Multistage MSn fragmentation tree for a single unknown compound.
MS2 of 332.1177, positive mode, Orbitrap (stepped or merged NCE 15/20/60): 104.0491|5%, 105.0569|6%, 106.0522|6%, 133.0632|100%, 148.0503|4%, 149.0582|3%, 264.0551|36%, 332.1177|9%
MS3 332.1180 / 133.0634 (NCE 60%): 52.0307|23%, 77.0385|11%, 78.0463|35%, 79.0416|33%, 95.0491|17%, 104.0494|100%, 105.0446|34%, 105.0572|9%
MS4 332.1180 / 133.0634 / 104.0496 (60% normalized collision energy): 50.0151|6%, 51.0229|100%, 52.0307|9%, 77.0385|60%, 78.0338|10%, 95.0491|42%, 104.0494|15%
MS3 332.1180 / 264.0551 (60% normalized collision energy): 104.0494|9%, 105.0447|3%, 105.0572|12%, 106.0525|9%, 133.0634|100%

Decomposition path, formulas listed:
C15H18N5O2S+, minus C8H11N2O2S gives C7H7N3+, minus HN2 gives C7H6N+
C15H18N5O2S+, minus C5H8 gives C10H10N5O2S+
adduct: [M+H]+
formula: C15H17N5O2S
smiles: O=S(=O)(Nc1cccc2cn[nH]c12)c1ccnn1CC1CCC1
